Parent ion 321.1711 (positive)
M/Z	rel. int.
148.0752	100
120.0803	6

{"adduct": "[M+H]+", "formula": "C19H20N4O", "fragments": "148.0752 C9H10NO+; 120.0803 C8H10N+", "groups": "amide, aniline nitrogen, benzene ring, imidazole", "smiles": "CN(C)c1ccc(C(=O)Nc2ccc(Cn3ccnc3)cc2)cc1", "instrument": "Orbitrap ID-X", "collision_energy": "NCE 60%"}
